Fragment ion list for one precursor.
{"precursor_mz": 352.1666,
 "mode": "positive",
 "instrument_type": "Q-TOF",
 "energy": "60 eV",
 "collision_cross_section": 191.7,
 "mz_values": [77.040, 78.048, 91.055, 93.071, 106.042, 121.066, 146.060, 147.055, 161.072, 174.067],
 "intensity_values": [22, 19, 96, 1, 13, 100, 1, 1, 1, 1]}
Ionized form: [M+H]+. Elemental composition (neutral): C20H21N3O3. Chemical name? 1-(4-ethoxyphenyl)-3-{[(3-methoxyphenyl)methyl]amino}-1,2-dihydropyrazin-2-one. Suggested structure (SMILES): CCOc1ccc(-n2ccnc(NCc3cccc(OC)c3)c2=O)cc1.
